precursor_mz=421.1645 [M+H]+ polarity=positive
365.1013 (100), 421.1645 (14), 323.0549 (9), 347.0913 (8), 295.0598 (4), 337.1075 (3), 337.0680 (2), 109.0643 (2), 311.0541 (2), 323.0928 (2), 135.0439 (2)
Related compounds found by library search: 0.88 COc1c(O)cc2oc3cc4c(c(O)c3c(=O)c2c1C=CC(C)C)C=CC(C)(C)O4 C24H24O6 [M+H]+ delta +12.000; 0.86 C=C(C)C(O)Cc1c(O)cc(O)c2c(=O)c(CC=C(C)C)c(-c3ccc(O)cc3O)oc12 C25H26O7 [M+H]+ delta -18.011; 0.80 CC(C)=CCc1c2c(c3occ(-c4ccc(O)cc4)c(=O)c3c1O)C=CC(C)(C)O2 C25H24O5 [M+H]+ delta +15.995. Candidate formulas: C25H24O6 (-0.2 ppm), C21H20F4N4O (-0.2 ppm), C11H30ClN8O3PS (-3.7 ppm); 91 CHNOPSFCl formulas within 5 ppm. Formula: C25H24O6. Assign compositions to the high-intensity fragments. 365.1013 C21H17O6+, 347.0913 C21H15O5+, 337.1075 C20H17O5+, 323.0549 C18H11O6+, 295.0598 C17H11O5+. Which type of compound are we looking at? Phenylpropanoids and polyketides / Flavonoids. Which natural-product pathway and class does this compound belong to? Shikimates and Phenylpropanoids; Flavonoids. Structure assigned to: Kuwanon A. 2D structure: CC(C)=CCc1c(-c2ccc(O)c3c2OC(C)(C)C=C3)oc2cc(O)cc(O)c2c1=O. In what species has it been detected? Morus alba, Morus lhou. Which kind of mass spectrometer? Orbitrap ID-X. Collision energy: NCE 30%.
